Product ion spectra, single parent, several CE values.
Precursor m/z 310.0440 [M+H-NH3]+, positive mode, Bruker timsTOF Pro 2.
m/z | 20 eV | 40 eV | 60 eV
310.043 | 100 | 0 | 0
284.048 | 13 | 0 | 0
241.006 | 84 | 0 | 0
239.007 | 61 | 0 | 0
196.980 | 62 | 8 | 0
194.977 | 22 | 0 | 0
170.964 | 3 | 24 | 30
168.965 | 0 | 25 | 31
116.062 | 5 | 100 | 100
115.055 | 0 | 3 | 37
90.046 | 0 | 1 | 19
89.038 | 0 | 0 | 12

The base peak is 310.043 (C14H17BrNO2+) when the collision energy is low and 116.062 (C9H8+) when it is high.
Question: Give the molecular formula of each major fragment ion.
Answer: 194.977 C9H8Br+; 168.965 C7H6Br+; 116.062 C9H8+; 115.055 C9H7+; 90.046 C7H6+; 89.038 C7H5+
Question: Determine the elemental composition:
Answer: C14H19BrN2O2
Question: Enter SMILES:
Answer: CN(CC(N)=O)C(=O)CCCCc1ccc(Br)cc1
Question: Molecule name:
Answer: 5-(4-bromophenyl)-N-(carbamoylmethyl)-N-methylpentanamide
